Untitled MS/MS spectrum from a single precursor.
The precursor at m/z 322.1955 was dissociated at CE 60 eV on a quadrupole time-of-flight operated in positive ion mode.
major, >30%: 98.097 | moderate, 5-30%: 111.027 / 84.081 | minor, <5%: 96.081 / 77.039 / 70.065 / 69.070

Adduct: [M+H]+
Formula: C17H27N3OS
Smiles: C1CCCN1CC1CCN(C(=O)NCCc2cccs2)CC1
